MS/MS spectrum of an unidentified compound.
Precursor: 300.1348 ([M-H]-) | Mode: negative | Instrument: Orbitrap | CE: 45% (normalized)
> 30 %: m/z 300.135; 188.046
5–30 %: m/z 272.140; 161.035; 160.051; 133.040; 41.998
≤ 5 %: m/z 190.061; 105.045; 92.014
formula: C16H19N3O3
smiles: [nH]1nc(-c2ccoc2)cc1C(=O)N1CC(C2CCOCC2)C1
